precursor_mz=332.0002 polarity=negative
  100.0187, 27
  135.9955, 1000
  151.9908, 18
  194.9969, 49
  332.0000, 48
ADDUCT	[M-H]-
FORMULA	C15H9Cl2N3O2
PRECURSOR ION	C15H8Cl2N3O2-
SMILES	N#Cc1cc(C(=O)Nc2ccc(C(N)=O)c(Cl)c2)ccc1Cl
INSTRUMENT	Bruker timsTOF Pro 2
COLLISION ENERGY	40 eV
CCS	174.1
